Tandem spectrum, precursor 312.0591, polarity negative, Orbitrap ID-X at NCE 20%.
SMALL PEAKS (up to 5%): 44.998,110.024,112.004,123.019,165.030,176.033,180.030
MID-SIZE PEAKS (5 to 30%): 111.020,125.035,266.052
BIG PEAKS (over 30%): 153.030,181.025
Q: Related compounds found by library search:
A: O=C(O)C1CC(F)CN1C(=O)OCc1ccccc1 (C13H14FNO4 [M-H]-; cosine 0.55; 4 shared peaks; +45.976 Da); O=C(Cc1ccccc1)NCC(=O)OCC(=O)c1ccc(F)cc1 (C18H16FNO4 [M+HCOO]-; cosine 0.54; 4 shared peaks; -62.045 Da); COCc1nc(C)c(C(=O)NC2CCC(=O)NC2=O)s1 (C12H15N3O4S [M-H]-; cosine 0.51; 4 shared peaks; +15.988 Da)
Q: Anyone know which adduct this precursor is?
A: [M+HCOO]-
Q: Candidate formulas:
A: C10H13N5S2 (-1.3 ppm), C9H9N5O5 (+2.0 ppm), C12H8F3N3O (-3.9 ppm); 15 CHNOPSFCl formulas within 5 ppm
Q: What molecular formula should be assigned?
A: C9H9N5O5
Q: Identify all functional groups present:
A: alcohol, pyrimidine
Q: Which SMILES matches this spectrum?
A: [N-]=[N+]=NC1(CO)OC2C(Oc3nc(=O)ccn32)C1O
